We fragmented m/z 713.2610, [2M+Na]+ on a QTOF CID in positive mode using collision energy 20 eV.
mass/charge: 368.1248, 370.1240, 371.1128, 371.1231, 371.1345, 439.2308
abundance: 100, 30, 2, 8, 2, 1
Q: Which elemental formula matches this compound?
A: C17H20ClN5O
Q: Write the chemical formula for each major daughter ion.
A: 368.1248 C17H20ClN5NaO+
